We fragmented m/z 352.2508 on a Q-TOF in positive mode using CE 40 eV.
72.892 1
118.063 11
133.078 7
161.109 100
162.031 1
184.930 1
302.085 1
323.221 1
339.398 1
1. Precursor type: [M+H]+
2. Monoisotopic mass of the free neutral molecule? 351.2423
3. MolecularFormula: C21H29N5
4. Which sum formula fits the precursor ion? C21H30N5+
5. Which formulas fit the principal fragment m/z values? 161.109 C10H13N2+, 133.078 C8H9N2+
6. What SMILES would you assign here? C1CC(CNCc2ccc(N3CCCC3)nc2)C(c2cccnc2)N1C
